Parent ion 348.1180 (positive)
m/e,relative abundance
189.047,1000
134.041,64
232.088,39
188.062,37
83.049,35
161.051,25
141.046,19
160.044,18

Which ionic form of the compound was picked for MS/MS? [M+H]+. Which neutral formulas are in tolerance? C17H18FN3O2S (+1.0 ppm), C12H27ClNO4PS (+5.8 ppm), C12H16ClF2N7O (+9.9 ppm); 77 CHNOPSFCl formulas within 10 ppm. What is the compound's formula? C17H18FN3O2S. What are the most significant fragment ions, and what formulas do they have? 232.088 C12H11FN3O+, 189.047 C10H6FN2O+, 188.062 C10H7FN3+, 83.049 C5H7O+. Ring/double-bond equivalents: 10. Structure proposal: C1COCC2SCCN(C(=O)c3ccn(-c4ccc(F)cc4)n3)C12. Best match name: 1-(4-fluorophenyl)-3-{octahydropyrano[3,4-b][1,4]thiazine-1-carbonyl}-1H-pyrazole. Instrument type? Bruker timsTOF Pro 2. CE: 40 eV. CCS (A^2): 180.3.
